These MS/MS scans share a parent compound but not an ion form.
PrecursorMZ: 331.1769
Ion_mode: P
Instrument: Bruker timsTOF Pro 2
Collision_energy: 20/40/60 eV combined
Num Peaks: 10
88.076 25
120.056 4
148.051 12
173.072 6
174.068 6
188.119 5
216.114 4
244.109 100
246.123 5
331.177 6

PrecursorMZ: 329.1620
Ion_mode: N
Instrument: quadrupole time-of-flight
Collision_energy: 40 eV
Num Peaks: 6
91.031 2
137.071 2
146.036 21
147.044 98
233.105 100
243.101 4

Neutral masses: 330.1696 from 331.1769 as [M+H]+, 330.1693 from 329.1620 as [M-H]-.
FORMULA	C17H22N4O3
FRAGMENTS	from the [M+H]+ precursor, 244.109 C13H14N3O2+; 174.068 C9H8N3O+; 173.072 C10H9N2O+; 148.051 C7H6N3O+; 88.076 C4H10NO+
SMILES	CC(c1nc(-c2cc(CN3CCOCC3)c[nH]c2=O)no1)C1CC1
